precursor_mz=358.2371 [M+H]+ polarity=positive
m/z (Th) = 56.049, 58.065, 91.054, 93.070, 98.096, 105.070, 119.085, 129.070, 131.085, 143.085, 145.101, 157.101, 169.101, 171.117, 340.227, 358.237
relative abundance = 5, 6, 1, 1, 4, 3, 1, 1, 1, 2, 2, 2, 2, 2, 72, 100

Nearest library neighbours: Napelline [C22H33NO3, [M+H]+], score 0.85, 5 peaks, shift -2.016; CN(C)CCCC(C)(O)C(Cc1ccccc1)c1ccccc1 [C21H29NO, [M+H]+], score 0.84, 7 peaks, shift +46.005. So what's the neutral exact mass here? 357.2304. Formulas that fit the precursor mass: C17H32ClN5O (+0.8 ppm), C22H31NO3 (-1.6 ppm), C17H31F4NO2 (+2.0 ppm); 12 CHNOPSFCl formulas within 5 ppm. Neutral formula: C22H31NO3. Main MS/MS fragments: 340.227 C22H30NO2+; 98.096 C6H12N+; 58.065 C3H8N+; 56.049 C3H6N+. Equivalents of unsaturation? 8. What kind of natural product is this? Terpenoids / Diterpenoids. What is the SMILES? C=C1C2CC3(C1O)C1CC4C5(C)CCC(O)C4(C1N(CC)C5)C3CC2=O. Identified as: Songorine. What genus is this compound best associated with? Aconitum. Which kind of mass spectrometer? Orbitrap ID-X. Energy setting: merged NCE 20/45/60.
